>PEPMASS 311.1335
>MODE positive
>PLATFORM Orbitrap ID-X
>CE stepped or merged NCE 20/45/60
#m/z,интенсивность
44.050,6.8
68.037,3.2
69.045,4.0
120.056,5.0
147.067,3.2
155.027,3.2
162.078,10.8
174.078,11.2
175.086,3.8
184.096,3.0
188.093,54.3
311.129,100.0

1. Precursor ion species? [M+H]+
2. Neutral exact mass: 310.1252
3. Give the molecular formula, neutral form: C17H18N4S
4. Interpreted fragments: 44.050 C2H6N+
5. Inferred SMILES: c1cc2ncnc(N3CCN(c4cccc(C)c4)CC3)c2s1
